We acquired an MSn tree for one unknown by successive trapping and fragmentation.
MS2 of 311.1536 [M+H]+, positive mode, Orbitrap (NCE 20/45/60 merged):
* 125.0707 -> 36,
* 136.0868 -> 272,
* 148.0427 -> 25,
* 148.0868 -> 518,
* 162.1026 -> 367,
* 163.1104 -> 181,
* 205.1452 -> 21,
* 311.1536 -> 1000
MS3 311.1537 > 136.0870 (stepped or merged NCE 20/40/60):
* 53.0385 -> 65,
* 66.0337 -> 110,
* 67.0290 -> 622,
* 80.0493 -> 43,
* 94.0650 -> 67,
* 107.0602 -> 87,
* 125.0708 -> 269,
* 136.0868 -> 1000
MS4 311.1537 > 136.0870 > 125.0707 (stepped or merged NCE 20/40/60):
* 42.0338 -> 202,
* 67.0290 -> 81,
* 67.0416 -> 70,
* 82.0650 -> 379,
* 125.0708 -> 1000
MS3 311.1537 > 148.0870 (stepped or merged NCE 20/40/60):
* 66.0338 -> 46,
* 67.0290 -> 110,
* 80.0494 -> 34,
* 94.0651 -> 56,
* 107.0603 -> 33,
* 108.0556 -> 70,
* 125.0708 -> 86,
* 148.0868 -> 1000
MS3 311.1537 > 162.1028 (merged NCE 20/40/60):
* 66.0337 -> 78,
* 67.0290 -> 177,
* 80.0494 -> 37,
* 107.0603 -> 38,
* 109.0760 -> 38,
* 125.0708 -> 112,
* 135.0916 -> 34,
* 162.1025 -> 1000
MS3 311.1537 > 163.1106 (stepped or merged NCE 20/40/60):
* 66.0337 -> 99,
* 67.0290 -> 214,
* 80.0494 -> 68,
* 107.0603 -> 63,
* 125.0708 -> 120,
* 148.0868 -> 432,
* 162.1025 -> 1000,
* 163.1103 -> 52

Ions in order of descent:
C14H23N4O2S+ -(C7H13NO2S)-> C7H10N3+
C14H23N4O2S+ -(C6H13NO2S)-> C8H10N3+
C14H23N4O2S+ -(C5H11NO2S)-> C9H12N3+
C14H23N4O2S+ -(C5H10NO2S)-> C9H13N3+
1. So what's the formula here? C14H22N4O2S
2. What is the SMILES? Cc1cc(C)nc(N2CC(CN(C)S(=O)(=O)C3CC3)C2)n1
